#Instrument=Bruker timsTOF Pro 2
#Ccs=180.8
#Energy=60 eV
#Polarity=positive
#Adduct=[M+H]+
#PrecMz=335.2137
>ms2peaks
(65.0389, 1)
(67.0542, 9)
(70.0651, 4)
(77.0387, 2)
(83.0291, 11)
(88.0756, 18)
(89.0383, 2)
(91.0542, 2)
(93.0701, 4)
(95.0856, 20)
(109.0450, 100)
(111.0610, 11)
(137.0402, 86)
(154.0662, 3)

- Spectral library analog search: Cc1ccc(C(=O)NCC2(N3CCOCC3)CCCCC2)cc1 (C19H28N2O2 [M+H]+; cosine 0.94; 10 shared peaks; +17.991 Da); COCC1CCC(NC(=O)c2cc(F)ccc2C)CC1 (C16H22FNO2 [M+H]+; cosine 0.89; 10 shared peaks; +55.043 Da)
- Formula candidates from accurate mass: C16H28F2N2O3 (-1.1 ppm), C19H27FN2O2 (+2.3 ppm), C16H31FN2O2S (-7.8 ppm); 22 CHNOPSFCl formulas within 10 ppm
- Give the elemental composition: C19H27FN2O2
- Report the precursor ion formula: C19H28FN2O2+
- Product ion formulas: 137.0402 C8H6FO+, 111.0610 C7H8F+, 109.0450 C7H6F+, 95.0856 C7H11+, 88.0756 C4H10NO+
- Annotation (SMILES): Cc1ccc(C(=O)NCC2(N3CCOCC3)CCCCC2)cc1F
